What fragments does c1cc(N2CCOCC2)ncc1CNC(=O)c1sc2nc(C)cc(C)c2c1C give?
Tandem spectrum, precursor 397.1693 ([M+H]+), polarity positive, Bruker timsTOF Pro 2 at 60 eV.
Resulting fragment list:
204.0485|100 <C11H10NOS+>; 177.1027|60 <C10H13N2O+>; 176.0534|57 <C10H10NS+>; 106.0654|39; 221.0746|37 <C11H13N2OS+>; 133.0760|27 <C8H9N2+>; 178.0687|27 <C10H12NS+>; 132.0693|25 <C8H8N2+>; 144.0807|12 <C10H10N+>; 134.0840|12 <C8H10N2+>; 132.0809|11 <C9H10N+>; 85.0525|8
Ion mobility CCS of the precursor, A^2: 208.4
